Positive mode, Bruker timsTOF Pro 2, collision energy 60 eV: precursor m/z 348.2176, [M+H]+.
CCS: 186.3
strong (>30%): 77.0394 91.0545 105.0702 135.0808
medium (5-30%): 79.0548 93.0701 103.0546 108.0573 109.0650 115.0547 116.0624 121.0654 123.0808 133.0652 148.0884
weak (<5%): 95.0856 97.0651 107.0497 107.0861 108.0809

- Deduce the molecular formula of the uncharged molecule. C20H29NO4
- Label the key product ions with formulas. 135.0808 C9H11O+, 121.0654 C8H9O+, 105.0702 C8H9+, 103.0546 C8H7+, 93.0701 C7H9+, 91.0545 C7H7+, 79.0548 C6H7+, 77.0394 C6H5+
- Diagnostic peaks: 91.0545 = benzyl/tropylium, 77.0394 = phenyl
- SMILES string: Cc1ccc(C(C)C)c(OCC(=O)NC2CC(O)C23CCOCC3)c1
